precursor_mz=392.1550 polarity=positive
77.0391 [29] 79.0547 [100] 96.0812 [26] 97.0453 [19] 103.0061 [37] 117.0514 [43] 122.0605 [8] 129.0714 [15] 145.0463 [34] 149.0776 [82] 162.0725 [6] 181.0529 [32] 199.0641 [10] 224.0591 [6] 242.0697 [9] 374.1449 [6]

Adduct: [M+H]+. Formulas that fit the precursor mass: C17H24ClF2N3O3 (+0.8 ppm), C14H28Cl2FN3O4 (+9.3 ppm), C11H25N3O12 (+10.0 ppm); 111 CHNOPSFCl formulas within 10 ppm. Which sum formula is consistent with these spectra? C17H24ClF2N3O3. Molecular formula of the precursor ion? C17H25ClF2N3O3+. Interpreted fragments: 149.0776 C7H11F2O+, 145.0463 C7H7F2O+, 117.0514 C6H7F2+, 103.0061 C3H4ClN2+, 79.0547 C6H7+. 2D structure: COC1(C(=O)NC2CC(Cn3cc(Cl)cn3)CC2O)CCC(F)(F)CC1. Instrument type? Bruker timsTOF Pro 2. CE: 40 eV. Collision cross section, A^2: 192.1.
